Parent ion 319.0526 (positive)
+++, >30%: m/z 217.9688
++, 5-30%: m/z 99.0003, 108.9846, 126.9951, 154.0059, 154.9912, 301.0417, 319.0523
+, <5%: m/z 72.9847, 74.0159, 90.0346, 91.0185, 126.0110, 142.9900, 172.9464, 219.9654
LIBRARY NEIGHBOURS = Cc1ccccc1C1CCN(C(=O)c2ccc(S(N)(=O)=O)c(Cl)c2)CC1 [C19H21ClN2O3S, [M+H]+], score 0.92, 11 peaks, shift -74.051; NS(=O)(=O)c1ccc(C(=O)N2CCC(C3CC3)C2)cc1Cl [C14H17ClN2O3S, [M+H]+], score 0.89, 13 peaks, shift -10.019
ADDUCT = [M+H]+
FORMULA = C12H15ClN2O4S
PRECURSOR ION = C12H16ClN2O4S+
NEUTRAL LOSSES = H2O (water) to 301.0417
RDBE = 6
SMILES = CC1(O)CCN(C(=O)c2ccc(S(N)(=O)=O)c(Cl)c2)C1
NAME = 2-chloro-4-(3-hydroxy-3-methylpyrrolidine-1-carbonyl)benzene-1-sulfonamide
INSTRUMENT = Bruker timsTOF Pro 2
COLLISION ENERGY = stepped 20/40/60 eV
CCS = 175.3
